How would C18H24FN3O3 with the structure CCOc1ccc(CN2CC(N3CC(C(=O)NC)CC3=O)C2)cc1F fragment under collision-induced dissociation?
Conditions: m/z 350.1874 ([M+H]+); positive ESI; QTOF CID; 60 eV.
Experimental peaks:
above 30% of base peak: m/z 125.040 [C7H6FO+]
5-30%: m/z 77.039 / 105.034
